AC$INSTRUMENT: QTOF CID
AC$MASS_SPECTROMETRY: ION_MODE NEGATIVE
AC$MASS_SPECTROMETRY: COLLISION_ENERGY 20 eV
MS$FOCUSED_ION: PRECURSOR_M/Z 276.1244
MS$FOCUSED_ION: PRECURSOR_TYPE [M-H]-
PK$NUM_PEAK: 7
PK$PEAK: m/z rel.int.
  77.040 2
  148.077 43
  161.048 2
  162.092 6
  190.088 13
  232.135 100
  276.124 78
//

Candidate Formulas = C15H19NO4 (+1.0 ppm), C8H19N7O2S (-1.5 ppm), C16H15N5 (-3.9 ppm), C6H18F3N7S (+7.3 ppm), C13H18F3NO2 (+9.8 ppm); 15 CHNOPSFCl formulas within 10 ppm
Formula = C15H19NO4
Fragments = 232.135 C14H18NO2-; 190.088 C11H12NO2-; 162.092 C10H12NO-; 148.077 C9H10NO-
Smiles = CCN(CC1CCCO1)C(=O)c1cccc(C(=O)O)c1
